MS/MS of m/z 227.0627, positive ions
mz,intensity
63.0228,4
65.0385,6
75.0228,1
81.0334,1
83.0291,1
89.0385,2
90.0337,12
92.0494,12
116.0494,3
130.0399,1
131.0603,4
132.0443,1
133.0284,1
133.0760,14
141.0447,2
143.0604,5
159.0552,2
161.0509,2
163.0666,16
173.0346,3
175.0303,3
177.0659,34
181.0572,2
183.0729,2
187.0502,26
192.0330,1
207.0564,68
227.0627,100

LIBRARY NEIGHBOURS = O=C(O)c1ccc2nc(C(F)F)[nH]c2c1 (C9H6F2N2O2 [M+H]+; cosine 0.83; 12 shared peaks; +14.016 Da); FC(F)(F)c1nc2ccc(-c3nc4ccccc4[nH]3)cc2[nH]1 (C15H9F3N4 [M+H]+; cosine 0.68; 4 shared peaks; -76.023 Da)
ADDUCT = [M+H]+
NEUTRAL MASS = 226.0554
CANDIDATE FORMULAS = C10H8F2N2O2 (+0.2 ppm), C11H12FO2P (-2.1 ppm), C15H11Cl (+2.2 ppm), C12H12ClFO (-2.9 ppm), C5H9ClF2N6 (+4.0 ppm); 8 CHNOPSFCl formulas within 5 ppm
FORMULA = C10H8F2N2O2
SMILES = Cn1c(C(F)F)nc2cc(C(=O)O)ccc21
INSTRUMENT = Orbitrap ID-X, MSn scans merged into one pseudo-MS2
COLLISION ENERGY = merged NCE 15/20/40/45/60
